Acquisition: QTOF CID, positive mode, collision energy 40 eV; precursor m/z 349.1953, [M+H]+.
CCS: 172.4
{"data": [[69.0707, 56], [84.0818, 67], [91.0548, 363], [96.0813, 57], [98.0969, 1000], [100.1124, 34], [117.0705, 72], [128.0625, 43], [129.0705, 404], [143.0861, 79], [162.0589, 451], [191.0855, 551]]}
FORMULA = C19H28N2O2S
SMILES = CC1CCCN(S(=O)(=O)N2CC3CCCCC32c2ccccc2)C1
